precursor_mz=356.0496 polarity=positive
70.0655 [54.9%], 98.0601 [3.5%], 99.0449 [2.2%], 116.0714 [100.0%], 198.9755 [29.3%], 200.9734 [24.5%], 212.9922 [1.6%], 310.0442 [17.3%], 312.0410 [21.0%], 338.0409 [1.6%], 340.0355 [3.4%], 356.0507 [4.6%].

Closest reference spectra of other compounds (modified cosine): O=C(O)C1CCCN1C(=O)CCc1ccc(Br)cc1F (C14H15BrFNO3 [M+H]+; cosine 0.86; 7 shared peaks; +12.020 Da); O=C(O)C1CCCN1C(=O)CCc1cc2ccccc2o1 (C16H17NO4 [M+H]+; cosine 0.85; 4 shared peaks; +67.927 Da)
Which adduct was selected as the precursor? [M+H]+
Formula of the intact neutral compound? C15H18BrNO4
Which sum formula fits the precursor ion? C15H19BrNO4+
Determine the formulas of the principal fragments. 310.0442 C14H17BrNO2+; 198.9755 C8H8BrO+; 116.0714 C5H10NO2+; 98.0601 C5H8NO+; 70.0655 C4H8N+
What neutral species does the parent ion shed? CH2O2 (formic acid (or H2O + CO)) to 310.0442
Structural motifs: carboxylic acid; amide; methoxy; benzene ring; aryl bromide
Output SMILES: COc1ccc(CCC(=O)NC2(C(=O)O)CCC2)cc1Br
Proper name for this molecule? 1-[3-(3-bromo-4-methoxyphenyl)propanamido]cyclobutane-1-carboxylic acid
Which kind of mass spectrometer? Bruker timsTOF Pro 2
CE: 20 eV
CCS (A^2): 167.7
